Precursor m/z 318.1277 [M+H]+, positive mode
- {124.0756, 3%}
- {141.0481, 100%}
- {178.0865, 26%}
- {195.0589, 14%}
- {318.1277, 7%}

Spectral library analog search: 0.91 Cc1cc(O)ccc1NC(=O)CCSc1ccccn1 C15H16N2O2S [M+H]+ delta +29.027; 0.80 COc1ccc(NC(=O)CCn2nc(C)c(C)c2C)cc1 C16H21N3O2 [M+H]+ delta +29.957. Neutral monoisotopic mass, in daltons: 317.1198. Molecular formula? C16H19N3O2S. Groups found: amide; methoxy; thioether; benzene ring; pyrimidine. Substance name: 3-[(4,6-dimethyl-2-pyrimidinyl)sulfanyl]-N-(2-methoxyphenyl)propanamide. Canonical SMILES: Cc1cc(C)nc(SCCC(=O)Nc2ccccc2OC)n1. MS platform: Orbitrap ID-X. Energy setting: NCE 20.
